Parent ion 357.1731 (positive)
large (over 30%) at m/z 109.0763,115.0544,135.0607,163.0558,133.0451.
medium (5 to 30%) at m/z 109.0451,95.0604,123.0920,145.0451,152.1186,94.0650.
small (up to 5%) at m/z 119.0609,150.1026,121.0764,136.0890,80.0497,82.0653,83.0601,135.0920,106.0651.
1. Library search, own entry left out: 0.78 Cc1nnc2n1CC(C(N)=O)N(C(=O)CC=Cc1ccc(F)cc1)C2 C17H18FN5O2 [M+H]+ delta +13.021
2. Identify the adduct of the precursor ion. [M+H]+
3. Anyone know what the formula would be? C19H21FN4O2
4. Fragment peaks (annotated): 135.0607 C9H8F+; 115.0544 C9H7+; 109.0763 C6H9N2+
5. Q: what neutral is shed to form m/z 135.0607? C10H14N4O2
6. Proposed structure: CC(NC(=O)N1CCCc2c(cnn2C)C1)c1cc2cc(F)ccc2o1
7. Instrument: Bruker timsTOF Pro 2
8. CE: 60 eV
9. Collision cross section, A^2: 175.7
